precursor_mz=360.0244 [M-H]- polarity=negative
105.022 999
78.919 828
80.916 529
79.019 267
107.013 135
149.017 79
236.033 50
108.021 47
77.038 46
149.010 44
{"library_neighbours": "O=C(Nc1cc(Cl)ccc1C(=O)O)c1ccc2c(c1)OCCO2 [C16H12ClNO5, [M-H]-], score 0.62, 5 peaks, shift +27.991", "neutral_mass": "361.0314", "formula": "C17H16BrNO3", "precursor_ion": "C17H15BrNO3-", "fragments": "149.010 C7H3NO3-, 108.021 C6H4O2-, 107.013 C6H3O2-, 105.022 C6H3NO-, 79.019 C5H3O-, 78.919 Br-, 77.038 C6H5-", "diagnostic_ions": "78.919 = bromide", "groups": "amide, benzene ring, aryl bromide", "name": "N-(4-bromo-2-ethylphenyl)-2,3-dihydro-1,4-benzodioxine-6-carboxamide", "smiles": "CCc1cc(Br)ccc1NC(=O)c1ccc2c(c1)OCCO2", "instrument": "Bruker timsTOF Pro 2", "collision_energy": "60 eV", "ccs": "180.4"}
